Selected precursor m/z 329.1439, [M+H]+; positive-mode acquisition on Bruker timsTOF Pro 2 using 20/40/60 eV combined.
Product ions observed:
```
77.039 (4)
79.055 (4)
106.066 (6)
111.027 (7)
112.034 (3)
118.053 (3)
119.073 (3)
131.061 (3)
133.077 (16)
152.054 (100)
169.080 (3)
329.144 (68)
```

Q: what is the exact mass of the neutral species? 328.1358
Which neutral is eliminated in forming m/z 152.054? C9H11N3O
Predicted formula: C17H20N4OS
Resolved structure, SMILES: O=C(NCc1nc2c(s1)CCCC2)C1CCc2ncncc2C1
